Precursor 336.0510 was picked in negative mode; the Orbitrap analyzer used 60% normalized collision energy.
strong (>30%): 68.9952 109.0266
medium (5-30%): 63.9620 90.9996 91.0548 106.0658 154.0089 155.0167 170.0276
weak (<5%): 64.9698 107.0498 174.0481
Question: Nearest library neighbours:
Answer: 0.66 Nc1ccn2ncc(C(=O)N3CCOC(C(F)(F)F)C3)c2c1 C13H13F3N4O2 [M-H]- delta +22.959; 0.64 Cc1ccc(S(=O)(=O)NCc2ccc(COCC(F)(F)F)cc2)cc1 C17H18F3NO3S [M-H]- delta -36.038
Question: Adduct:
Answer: [M-H]-
Question: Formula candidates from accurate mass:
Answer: C10H14F2N5O2PS (+2.6 ppm), C9H19ClF2N3O2PS (-2.8 ppm), C11H11N7O4S (-3.1 ppm), C13H14F3NO4S (-3.8 ppm), C11H17ClFN5S2 (-4.5 ppm); 48 CHNOPSFCl formulas within 5 ppm
Question: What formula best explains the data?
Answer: C13H14F3NO4S
Question: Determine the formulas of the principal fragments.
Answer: 170.0276 C7H8NO2S-, 155.0167 C7H7O2S-, 109.0266 C4H4F3-, 91.0548 C7H7-, 90.9996 C3HF2O-, 68.9952 CF3-, 64.9698 HO2S-, 63.9620 O2S-
Question: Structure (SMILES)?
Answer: Cc1cccc(S(=O)(=O)N2CCC(C(=O)O)(C(F)(F)F)C2)c1
